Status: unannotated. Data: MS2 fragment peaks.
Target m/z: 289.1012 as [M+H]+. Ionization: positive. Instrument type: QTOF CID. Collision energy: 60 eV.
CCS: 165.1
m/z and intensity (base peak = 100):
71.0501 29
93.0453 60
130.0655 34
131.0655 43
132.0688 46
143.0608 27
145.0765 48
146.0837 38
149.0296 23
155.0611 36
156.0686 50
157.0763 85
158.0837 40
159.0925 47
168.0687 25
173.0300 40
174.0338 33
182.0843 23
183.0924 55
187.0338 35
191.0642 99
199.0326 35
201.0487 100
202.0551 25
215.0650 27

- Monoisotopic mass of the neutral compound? 288.0932
- Precursor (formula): C15H17N2O2S+
- Composition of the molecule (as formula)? C15H16N2O2S
- Resolved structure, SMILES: c1sc(C)cc1-c1ncccc1NC(=O)C1CCCO1
- Compound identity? N-[2-(5-methylthiophen-3-yl)pyridin-3-yl]oxolane-2-carboxamide
